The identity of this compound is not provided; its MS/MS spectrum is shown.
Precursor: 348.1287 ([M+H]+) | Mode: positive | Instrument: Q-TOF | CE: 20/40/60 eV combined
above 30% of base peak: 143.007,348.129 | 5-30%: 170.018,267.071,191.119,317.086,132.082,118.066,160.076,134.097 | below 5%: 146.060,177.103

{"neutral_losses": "CH5N (methylamine) to 317.086", "formula": "C18H19ClFN3O", "smiles": "CN1C(=O)CC(CNCc2ccc(Cl)c(F)c2)C1c1cccnc1"}
